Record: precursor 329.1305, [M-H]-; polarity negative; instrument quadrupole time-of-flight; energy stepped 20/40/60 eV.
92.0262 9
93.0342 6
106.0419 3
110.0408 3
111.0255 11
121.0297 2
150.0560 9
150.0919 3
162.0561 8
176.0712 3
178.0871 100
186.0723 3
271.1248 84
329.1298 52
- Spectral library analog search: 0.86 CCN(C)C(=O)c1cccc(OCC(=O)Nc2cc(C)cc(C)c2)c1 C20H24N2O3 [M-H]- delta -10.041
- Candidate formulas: C18H19FN2O3 (-0.6 ppm), C13H23ClN6S (-4.7 ppm), C8H23ClN8O2S (+7.4 ppm); 58 CHNOPSFCl formulas within 10 ppm
- Molecular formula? C18H19FN2O3
- Fragment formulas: 271.1248 C16H16FN2O-, 178.0871 C10H12NO2-, 162.0561 C9H8NO2-, 150.0560 C8H8NO2-, 92.0262 C6H4O-
- Which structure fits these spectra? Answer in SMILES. CCN(C)C(=O)c1cccc(OCC(=O)Nc2cccc(F)c2)c1
- Compound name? N-ethyl-3-{[(3-fluorophenyl)carbamoyl]methoxy}-N-methylbenzamide
